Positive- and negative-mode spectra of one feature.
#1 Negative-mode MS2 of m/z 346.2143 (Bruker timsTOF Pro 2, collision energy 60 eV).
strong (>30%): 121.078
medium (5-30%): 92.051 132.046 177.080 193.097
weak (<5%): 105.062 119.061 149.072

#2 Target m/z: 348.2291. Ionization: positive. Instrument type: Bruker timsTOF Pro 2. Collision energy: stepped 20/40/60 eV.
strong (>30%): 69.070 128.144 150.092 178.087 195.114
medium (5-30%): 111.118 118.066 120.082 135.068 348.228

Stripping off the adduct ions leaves 347.2216 from 346.2143 as [M-H]-, 347.2218 from 348.2291 as [M+H]+.
1. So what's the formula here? C19H29N3O3
2. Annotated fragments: from the [M-H]- precursor, 177.080 C10H11NO2-, 149.072 C8H9N2O-, 132.046 C8H6NO-, 121.078 C7H9N2-, 92.051 C6H6N-
3. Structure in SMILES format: COCC(=O)Nc1cccc(CNC(=O)NCC2CCC(C)CC2)c1
